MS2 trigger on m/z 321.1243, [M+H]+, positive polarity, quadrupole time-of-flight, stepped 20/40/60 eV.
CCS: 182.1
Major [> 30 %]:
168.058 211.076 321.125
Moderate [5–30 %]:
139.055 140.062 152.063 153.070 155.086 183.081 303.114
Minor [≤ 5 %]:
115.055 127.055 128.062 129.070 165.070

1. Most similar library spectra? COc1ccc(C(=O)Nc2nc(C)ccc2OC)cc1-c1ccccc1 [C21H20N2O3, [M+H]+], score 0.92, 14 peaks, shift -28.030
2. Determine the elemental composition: C19H16N2O3
3. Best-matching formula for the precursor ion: C19H17N2O3+
4. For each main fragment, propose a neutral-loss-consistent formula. 211.076 C14H11O2+; 168.058 C12H8O+; 140.062 C11H8+
5. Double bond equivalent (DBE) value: 13
6. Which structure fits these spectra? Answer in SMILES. COc1ccc(C(=O)Nc2ncccc2O)cc1-c1ccccc1
